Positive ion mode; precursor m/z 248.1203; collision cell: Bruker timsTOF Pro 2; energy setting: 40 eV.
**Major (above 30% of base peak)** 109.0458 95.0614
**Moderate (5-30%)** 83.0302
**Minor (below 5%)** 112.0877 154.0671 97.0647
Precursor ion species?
[M+H]+
Neutral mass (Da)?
247.1121
Precursor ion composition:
C13H15FN3O+
Which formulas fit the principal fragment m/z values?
112.0877 C5H10N3+, 109.0458 C7H6F+
What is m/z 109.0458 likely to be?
C7H6F+
Neutral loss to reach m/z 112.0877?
C8H5FO
Structurally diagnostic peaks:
109.0458 = fluorobenzyl
Chemical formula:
C13H14FN3O
Equivalents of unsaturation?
8
Contained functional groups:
amide; benzene ring; pyrazole; aryl fluoride
What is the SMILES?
Cc1n[nH]c(C)c1NC(=O)Cc1ccccc1F
Give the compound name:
N-(3,5-dimethyl-1H-pyrazol-4-yl)-2-(2-fluorophenyl)acetamide
